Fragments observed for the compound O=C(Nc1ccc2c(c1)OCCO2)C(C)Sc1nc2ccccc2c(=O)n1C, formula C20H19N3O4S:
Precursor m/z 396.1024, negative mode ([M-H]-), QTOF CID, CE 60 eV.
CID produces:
INTENSE at m/z 191.028 [C9H7N2OS-].
MODERATE at m/z 134.007 175.052 280.072.
FAINT at m/z 192.036 210.070 252.077 280.076.
CCS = 204.3
